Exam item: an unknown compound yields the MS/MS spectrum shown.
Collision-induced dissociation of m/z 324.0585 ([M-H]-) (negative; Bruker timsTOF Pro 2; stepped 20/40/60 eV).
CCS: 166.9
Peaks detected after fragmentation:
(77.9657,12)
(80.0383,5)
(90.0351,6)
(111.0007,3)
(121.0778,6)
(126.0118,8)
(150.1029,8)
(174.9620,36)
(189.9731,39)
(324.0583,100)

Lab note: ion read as [M-H]-, so M = 324.0585 + 1.0073 = 325.0658 Da.
Accurate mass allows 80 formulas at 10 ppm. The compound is C14H16ClN3O2S (+1.8 ppm, 8 rings plus double bonds).
Interpretation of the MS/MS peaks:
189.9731 C6H5ClNO2S-, loss of C8H10N2
174.9620 C6H4ClO2S-, loss of C8H11N3
150.1029 C8H12N3-, loss of C6H3ClO2S
90.0351 C6H4N-, loss of C8H11ClN2O2S
77.9657 NO2S-, loss of C14H15ClN2
Which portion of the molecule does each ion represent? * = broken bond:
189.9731 *N(*)S(=O)(=O)c1ccccc1Cl
174.9620 *S(=O)(=O)c1ccccc1Cl
150.1029 *N1CCCC(c2ncc[nH]2)C1
The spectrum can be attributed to 1-(2-chlorobenzenesulfonyl)-3-(1H-imidazol-2-yl)piperidine, C14H16ClN3O2S, O=S(=O)(c1ccccc1Cl)N1CCCC(c2ncc[nH]2)C1.
